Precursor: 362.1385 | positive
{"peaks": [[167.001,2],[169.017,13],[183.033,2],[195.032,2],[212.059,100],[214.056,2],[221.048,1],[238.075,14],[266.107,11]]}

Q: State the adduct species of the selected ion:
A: [M+H]+
Q: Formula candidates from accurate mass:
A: C17H20ClN5O2 (+1.9 ppm), C17H22F3NO2S (-3.1 ppm), C16H25Cl2N3O2 (-3.2 ppm); 85 CHNOPSFCl formulas within 10 ppm
Q: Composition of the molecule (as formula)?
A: C17H20ClN5O2
Q: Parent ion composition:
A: C17H21ClN5O2+
Q: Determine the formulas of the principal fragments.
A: 266.107 C13H17ClN3O+, 238.075 C11H13ClN3O+, 212.059 C9H11ClN3O+, 169.017 C7H6ClN2O+
Q: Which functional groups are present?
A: amide; pyridine; piperidine; aryl chloride
Q: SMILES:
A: CN(C)C(=O)c1cnc(N2CCC(Oc3cnccn3)CC2)c(Cl)c1
Q: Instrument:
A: Bruker timsTOF Pro 2
Q: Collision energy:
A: 40 eV
Q: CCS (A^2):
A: 174.8
